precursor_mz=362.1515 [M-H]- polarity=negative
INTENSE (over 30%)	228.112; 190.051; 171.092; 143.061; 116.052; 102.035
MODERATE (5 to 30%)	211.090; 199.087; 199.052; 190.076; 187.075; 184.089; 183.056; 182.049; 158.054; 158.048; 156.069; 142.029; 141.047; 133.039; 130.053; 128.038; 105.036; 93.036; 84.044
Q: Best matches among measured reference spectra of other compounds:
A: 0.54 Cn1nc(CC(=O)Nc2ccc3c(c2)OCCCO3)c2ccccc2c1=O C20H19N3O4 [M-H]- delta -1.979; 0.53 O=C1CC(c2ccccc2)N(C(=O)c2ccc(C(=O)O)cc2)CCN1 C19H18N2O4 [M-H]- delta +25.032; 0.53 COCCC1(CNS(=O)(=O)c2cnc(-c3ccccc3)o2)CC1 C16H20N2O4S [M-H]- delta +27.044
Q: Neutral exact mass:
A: 363.1583
Q: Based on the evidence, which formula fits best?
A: C21H21N3O3
Q: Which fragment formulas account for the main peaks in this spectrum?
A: 190.051 C10H8NO3-, 171.092 C11H11N2-, 143.061 C9H7N2-, 116.052 C8H6N-, 102.035 C7H4N-
Q: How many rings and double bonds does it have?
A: 13
Q: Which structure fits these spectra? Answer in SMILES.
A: N#Cc1ccc(CN(C(=O)CNC(=O)Cc2ccc(O)cc2)C2CC2)cc1
Q: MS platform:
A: Bruker timsTOF Pro 2
Q: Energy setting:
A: 40 eV
Q: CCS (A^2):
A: 190.1
